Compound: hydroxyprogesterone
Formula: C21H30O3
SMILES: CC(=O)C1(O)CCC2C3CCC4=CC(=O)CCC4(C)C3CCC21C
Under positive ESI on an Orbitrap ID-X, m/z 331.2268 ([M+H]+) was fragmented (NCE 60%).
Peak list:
43.0178	249
81.0699	161
97.0646	999
109.0646	797
